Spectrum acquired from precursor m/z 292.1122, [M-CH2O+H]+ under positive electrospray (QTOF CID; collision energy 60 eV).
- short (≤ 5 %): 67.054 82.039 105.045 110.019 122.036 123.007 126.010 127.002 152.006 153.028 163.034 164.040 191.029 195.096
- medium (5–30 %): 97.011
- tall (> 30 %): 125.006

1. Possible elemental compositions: C10H14F3N7O2 (-1.9 ppm), C15H19N3O3S (+2.4 ppm), C12H18ClF2N5O (-4.1 ppm); 52 CHNOPSFCl formulas within 10 ppm
2. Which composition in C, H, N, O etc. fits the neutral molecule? C15H19N3O3S
3. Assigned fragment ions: 125.006 C6H5OS+, 97.011 C5H5S+
4. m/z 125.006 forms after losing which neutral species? C8H13N3O
5. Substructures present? amide; methoxy; thiophene; pyrazole
6. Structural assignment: COCc1ccsc1C(=O)Nc1cnn(CC2CCCO2)c1
7. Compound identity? 3-(methoxymethyl)-N-{1-[(oxolan-2-yl)methyl]-1H-pyrazol-4-yl}thiophene-2-carboxamide
